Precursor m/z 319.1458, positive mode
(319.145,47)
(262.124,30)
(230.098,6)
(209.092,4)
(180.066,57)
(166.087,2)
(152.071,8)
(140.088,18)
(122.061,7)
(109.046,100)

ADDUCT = [M+H]+
CANDIDATE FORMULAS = C10H19FN8OS (-0.4 ppm), C10H25ClFN4O2P (-0.8 ppm), C17H19FN2O3 (+1.7 ppm), C9H23FN4O5S (+3.8 ppm), C10H24FN2O6P (+9.2 ppm); 45 CHNOPSFCl formulas within 10 ppm
FORMULA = C17H19FN2O3
SMILES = N(C)(Cc1ccc(F)cc1)C(=O)c1[nH]c(C)c(C(=O)OC)c1C
NAME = methyl 5-{[(4-fluorophenyl)methyl](methyl)carbamoyl}-2,4-dimethyl-1H-pyrrole-3-carboxylate
INSTRUMENT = Bruker timsTOF Pro 2
COLLISION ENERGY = 20 eV
CCS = 174.7
